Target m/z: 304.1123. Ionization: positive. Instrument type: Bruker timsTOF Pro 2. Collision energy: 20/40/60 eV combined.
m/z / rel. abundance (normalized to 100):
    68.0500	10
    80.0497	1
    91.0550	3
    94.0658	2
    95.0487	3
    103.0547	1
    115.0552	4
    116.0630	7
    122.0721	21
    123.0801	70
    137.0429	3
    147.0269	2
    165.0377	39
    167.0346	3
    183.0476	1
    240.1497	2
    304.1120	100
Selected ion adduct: [M+H]+. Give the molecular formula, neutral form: C15H17N3O2S. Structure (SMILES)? O=S(=O)(Cc1nc(C2CC2)n[nH]1)c1ccc2c(c1)CCC2.
